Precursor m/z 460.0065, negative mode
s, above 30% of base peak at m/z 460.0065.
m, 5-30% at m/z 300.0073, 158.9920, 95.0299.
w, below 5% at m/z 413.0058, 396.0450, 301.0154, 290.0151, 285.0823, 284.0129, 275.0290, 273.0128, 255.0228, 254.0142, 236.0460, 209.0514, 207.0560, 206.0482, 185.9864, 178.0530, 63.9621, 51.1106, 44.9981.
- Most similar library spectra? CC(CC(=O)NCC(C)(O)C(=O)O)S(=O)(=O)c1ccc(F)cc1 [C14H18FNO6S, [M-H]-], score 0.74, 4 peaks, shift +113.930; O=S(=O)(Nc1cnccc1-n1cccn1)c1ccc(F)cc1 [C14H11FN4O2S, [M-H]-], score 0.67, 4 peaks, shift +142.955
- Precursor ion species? [M-H]-
- Empirical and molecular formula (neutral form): C19H12FN3O6S2
- Annotate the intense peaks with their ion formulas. 158.9920 C6H4FO2S-; 95.0299 C6H4F-
- Annotated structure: N#CC(=Cc1cccn1S(=O)(=O)c1cccc([N+](=O)[O-])c1)S(=O)(=O)c1ccc(F)cc1
- Which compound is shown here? AMZ30
- MS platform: Orbitrap ID-X
- Energy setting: merged NCE 20/45/60
